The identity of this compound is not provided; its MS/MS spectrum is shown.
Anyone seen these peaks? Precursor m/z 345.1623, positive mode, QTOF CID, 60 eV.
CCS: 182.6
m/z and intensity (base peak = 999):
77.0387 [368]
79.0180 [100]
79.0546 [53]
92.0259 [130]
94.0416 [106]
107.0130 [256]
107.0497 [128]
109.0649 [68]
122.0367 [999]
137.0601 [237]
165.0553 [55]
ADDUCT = [M+H]+
FORMULA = C19H21FN2O3
GROUPS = amide; methoxy; aniline nitrogen; benzene ring; pyrrolidine; aryl fluoride
SMILES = COc1cc(OC)cc(C(=O)Nc2c(F)cccc2N2CCCC2)c1
NAME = N-[2-fluoro-6-(pyrrolidin-1-yl)phenyl]-3,5-dimethoxybenzamide
